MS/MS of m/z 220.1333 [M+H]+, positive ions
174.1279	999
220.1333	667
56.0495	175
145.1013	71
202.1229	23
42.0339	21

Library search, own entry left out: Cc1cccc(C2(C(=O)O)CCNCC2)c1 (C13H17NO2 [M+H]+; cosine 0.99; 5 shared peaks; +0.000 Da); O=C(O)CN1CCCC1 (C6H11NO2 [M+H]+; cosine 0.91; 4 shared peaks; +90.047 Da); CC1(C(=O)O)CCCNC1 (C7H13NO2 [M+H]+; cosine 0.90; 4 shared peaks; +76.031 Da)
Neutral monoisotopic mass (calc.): 219.1259
Candidate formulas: C13H17NO2 (+0.4 ppm), C6H17N7S (-2.7 ppm), C8H18ClN5 (+4.3 ppm), C10H18FNO3 (-4.8 ppm)
Molecular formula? C13H17NO2
Precursor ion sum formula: C13H18NO2+
What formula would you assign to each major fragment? 174.1279 C12H16N+, 145.1013 C11H13+, 56.0495 C3H6N+
Losses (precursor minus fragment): CH2O2 (formic acid (or H2O + CO)) to 174.1279
SMILES: Cc1ccc(C2(C(=O)O)CCNCC2)cc1
What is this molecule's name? 4-(4-methylphenyl)piperidine-4-carboxylic acid
Instrument: Orbitrap ID-X
Which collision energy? NCE 20
